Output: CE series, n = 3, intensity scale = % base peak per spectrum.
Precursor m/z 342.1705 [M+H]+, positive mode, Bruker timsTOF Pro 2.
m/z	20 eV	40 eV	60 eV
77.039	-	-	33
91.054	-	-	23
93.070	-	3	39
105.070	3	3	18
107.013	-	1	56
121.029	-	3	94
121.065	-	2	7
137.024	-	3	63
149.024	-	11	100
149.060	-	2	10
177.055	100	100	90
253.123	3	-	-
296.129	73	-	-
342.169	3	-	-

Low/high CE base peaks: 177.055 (C10H9O3+) / 149.024 (C8H5O3+).
FRAGMENTS: 296.129 C18H18NO3+, 177.055 C10H9O3+, 149.024 C8H5O3+, 137.024 C7H5O3+, 121.029 C7H5O2+, 107.013 C6H3O2+, 105.070 C8H9+, 93.070 C7H9+
FORMULA: C20H23NO4
SMILES: c1(COCC)ccccc1CNC(=O)c1ccc2c(c1)OCCCO2
